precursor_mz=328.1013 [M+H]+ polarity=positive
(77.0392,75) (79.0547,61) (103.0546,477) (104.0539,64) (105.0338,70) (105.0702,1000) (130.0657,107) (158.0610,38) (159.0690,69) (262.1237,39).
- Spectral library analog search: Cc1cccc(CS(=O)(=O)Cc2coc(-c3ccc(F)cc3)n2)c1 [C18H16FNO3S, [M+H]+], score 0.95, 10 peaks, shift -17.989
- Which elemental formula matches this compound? C18H17NO3S
- Which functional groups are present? sulfone; benzene ring
- SMILES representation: Cc1cccc(CS(=O)(=O)Cc2coc(-c3ccccc3)n2)c1
- Which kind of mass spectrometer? Bruker timsTOF Pro 2
- Energy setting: 40 eV
- Collision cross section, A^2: 170.8
